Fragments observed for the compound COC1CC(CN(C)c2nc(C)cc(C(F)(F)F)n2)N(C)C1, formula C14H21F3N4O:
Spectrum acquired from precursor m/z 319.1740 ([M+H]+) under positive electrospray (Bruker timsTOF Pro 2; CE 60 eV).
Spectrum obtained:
m/e            Rel. Int. %    assignment
--------------------------------------------
96.0808        100            C6H10N+
81.0572        61
94.0650        54             C6H8N+
128.1073       40             C7H14NO+
80.0494        36             C5H6N+
82.0649        31             C5H8N+
84.0810        22             C5H10N+
79.0542        13             C6H7+
68.0497        13             C4H6N+
100.0758       12             C5H10NO+
98.0601        10             C5H8NO+
85.0650        8              C5H9O+
161.0321       8              C6H4F3N2+
77.0387        8              C6H5+
113.0837       7
230.0900       7              C10H11F3N3+
CCS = 161.6
